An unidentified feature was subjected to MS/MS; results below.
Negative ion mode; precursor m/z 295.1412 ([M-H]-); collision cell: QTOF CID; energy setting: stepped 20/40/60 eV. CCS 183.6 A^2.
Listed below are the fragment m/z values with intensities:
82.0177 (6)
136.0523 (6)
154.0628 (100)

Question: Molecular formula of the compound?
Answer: C13H20N4O4
Question: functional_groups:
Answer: amide, morpholine, pyrazole
Question: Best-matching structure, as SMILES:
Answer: CCOc1cc(C(=O)NCCC(=O)N2CCOCC2)n[nH]1
Question: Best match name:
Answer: 5-ethoxy-N-[3-(morpholin-4-yl)-3-oxopropyl]-1H-pyrazole-3-carboxamide
